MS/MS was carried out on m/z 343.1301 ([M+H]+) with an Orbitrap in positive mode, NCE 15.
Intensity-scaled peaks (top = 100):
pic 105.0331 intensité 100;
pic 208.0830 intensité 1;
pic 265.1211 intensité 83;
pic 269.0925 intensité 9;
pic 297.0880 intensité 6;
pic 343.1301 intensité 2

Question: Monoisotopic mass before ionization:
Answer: 342.1216
Question: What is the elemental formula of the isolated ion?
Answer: C18H19N2O5+
Question: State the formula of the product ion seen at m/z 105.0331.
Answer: C7H5O+
Question: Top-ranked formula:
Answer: C18H18N2O5
Question: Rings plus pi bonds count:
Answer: 11
Question: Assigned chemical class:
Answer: Carboxylic acids and derivatives / Amino acids, peptides, and analogues
Question: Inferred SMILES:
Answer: CCOC(=O)C(Cc1ccc([N+](=O)[O-])cc1)NC(=O)c1ccccc1
